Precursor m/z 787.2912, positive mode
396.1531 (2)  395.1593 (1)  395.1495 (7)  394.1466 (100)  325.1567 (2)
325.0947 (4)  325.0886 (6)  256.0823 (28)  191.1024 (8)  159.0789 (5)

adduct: [2M+H]+
formula: C18H18F3N5O2
instrument: Bruker timsTOF Pro 2
collision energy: 60 eV
ccs: 281.5
